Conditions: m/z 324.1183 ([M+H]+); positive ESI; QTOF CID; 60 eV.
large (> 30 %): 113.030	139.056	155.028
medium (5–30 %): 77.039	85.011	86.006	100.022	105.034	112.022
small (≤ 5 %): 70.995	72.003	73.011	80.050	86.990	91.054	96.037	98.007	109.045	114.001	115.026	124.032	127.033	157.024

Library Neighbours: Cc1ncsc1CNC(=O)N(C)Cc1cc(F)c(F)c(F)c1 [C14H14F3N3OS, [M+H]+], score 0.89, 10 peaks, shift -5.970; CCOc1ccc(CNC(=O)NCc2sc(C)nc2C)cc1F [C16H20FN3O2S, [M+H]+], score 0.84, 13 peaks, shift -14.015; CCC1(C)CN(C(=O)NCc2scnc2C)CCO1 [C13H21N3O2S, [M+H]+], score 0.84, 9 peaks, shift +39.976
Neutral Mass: 323.1104
Candidate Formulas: C7H20ClF2N7OS (+1.1 ppm), C15H18FN3O2S (+2.0 ppm), C8H21ClF2N5O2P (+6.4 ppm), C9H18ClF4N5O (-8.0 ppm), C12H20Cl2FN5 (+9.4 ppm); 54 CHNOPSFCl formulas within 10 ppm
Formula: C15H18FN3O2S
Fragments: 139.056 C8H8FO+, 113.030 C5H7NS+, 112.022 C5H6NS+, 105.034 C7H5O+, 100.022 C4H6NS+, 96.037 C6H5F+, 86.006 C3H4NS+, 77.039 C6H5+
Groups: methoxy; urea; benzene ring; thiazole; aryl fluoride
Smiles: c1(C)ncsc1CNC(=O)N(C)Cc1ccc(OC)c(F)c1
Name: 1-[(3-fluoro-4-methoxyphenyl)methyl]-1-methyl-3-[(4-methyl-1,3-thiazol-5-yl)methyl]urea
